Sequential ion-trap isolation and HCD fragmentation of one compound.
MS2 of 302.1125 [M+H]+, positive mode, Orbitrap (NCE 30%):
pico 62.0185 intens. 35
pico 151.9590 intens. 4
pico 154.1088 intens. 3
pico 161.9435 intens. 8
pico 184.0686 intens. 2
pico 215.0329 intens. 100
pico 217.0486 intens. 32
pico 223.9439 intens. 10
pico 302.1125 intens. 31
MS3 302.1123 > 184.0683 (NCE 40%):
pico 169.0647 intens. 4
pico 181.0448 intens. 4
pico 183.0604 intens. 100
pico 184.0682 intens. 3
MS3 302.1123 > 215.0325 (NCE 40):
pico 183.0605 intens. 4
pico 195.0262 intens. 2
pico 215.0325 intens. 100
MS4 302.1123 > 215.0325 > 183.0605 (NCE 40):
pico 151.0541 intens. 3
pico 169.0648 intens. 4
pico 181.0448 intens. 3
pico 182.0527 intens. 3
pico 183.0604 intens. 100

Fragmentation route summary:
C16H17FN3S+ -(C3H9N3)-> C13H8FS+ -(S)-> C13H8F+
Composition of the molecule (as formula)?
C16H16FN3S
SMILES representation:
Fc1ccc(Sc2ccccc2CNC2=NCCN2)cc1
